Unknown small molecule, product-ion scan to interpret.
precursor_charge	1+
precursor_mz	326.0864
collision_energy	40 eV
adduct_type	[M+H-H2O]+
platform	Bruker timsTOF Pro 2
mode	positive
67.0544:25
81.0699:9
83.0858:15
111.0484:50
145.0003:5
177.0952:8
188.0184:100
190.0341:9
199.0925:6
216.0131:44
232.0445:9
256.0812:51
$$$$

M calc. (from [M+H-H2O]+): 326.0864 + 17.0033 = 343.0897 Da
Mass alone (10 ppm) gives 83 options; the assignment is C15H18FNO5S, error +2.1 ppm, RDBE 7.
Annotated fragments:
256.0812 C12H15FNO2S+, loss of C3H2O2
232.0445 C9H11FNO3S+, loss of C6H6O
216.0131 C8H7FNO3S+, loss of C7H10O
190.0341 C7H9FNO2S+, loss of C8H8O2
188.0184 C7H7FNO2S+, loss of C8H10O2
83.0858 C6H11+, loss of C9H6FNO4S
67.0544 C5H7+, loss of C10H10FNO4S
Fragment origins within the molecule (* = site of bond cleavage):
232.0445 *CC(=O)Nc1cc(S(C)(=O)=O)ccc1F
216.0131 *C(=O)Nc1cc(S(C)(=O)=O)ccc1F
190.0341 *Nc1cc(S(C)(=O)=O)ccc1F
188.0184 *Nc1cc(S(C)(=O)=O)ccc1F
Taken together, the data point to 1-{[(2-fluoro-5-methanesulfonylphenyl)carbamoyl]methyl}cyclopentane-1-carboxylic acid (C15H18FNO5S; CS(=O)(=O)c1ccc(F)c(NC(=O)CC2(C(=O)O)CCCC2)c1).
